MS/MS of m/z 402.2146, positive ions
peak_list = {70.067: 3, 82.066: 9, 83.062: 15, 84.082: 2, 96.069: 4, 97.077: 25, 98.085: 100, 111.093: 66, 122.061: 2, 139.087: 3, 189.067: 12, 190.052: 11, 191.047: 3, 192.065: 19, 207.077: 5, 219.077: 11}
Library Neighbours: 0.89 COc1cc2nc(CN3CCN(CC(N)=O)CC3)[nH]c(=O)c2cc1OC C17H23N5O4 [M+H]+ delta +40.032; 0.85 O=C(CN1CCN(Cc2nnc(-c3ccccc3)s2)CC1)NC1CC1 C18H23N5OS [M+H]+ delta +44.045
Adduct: [M+H]+
Candidate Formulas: C20H27N5O4 (+2.5 ppm), C16H31F3N3O3P (+4.5 ppm), C20H28ClN7 (-5.4 ppm), C15H36ClN5OS2 (+5.8 ppm), C15H25F2N9O2 (-6.5 ppm); 75 CHNOPSFCl formulas within 10 ppm
Formula: C20H27N5O4
Groups: amide, methoxy, tertiary amine, benzene ring, piperazine, pyrimidine
Smiles: c12cc(OC)c(OC)cc1nc(CN1CCN(CC(=O)NC3CC3)CC1)[nH]c2=O
Name: N-cyclopropyl-2-{4-[(6,7-dimethoxy-4-oxo-3,4-dihydroquinazolin-2-yl)methyl]piperazin-1-yl}acetamide
Instrument: Bruker timsTOF Pro 2
Collision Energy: 60 eV
Ccs: 203.8
